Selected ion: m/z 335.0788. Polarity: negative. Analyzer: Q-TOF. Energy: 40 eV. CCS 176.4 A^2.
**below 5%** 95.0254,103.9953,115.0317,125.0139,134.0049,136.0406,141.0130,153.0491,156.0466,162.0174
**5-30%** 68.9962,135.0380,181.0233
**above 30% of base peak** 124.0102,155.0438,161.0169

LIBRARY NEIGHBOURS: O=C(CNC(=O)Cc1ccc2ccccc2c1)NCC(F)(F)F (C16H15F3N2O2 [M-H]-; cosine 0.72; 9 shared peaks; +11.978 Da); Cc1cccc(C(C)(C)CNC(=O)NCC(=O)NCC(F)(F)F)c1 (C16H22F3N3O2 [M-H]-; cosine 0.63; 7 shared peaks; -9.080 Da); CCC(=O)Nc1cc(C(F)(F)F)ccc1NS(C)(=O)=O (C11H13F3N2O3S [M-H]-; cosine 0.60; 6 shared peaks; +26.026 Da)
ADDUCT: [M-H]-
FORMULA: C12H15F3N4O2S
NAME: 2-({[6-(ethylsulfanyl)pyridin-3-yl]carbamoyl}amino)-N-(2,2,2-trifluoroethyl)acetamide
SMILES: CCSc1ccc(NC(=O)NCC(=O)NCC(F)(F)F)cn1
